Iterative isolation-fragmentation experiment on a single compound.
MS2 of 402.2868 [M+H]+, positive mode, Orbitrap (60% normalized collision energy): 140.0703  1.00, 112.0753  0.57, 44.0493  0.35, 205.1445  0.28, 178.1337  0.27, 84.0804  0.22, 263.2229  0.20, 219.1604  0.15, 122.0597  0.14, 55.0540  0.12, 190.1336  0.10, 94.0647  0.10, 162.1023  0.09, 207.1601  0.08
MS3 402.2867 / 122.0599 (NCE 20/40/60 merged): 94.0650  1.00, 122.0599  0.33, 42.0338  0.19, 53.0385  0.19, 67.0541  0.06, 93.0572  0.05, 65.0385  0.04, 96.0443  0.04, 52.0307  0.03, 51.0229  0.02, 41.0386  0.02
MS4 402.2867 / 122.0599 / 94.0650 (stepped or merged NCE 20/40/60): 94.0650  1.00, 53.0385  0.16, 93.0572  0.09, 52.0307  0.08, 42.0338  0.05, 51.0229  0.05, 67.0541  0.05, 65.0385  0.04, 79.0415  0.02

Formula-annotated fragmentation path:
C22H36N5O2+, minus C15H28N4O gives C7H8NO+, minus CO gives C6H8N+
Candidate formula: C22H35N5O2. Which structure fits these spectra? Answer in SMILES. Cc1cc(CN(CC(C)C)C(=O)C2CCN(C)C(=O)C2)nc(N2CCCCC2)n1.
